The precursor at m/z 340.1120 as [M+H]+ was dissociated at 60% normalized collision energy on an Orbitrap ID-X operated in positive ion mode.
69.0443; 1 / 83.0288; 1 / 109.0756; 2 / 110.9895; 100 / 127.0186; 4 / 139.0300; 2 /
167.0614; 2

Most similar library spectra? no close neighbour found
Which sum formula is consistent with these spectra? C18H17N3O2S
Fragment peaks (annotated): 127.0186 C9H3O+
SMILES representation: Cc1noc(C2CN(C(=O)c3cccs3)CC2c2ccccc2)n1
